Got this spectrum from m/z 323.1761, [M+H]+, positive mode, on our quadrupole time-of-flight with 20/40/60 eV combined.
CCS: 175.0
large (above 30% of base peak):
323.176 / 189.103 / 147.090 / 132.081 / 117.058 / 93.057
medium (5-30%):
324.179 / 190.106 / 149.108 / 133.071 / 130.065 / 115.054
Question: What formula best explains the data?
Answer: C20H22N2O2
Question: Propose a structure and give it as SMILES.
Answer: O=C(COc1ccc2c(c1)CCC2)N1CCCC1c1ccccn1
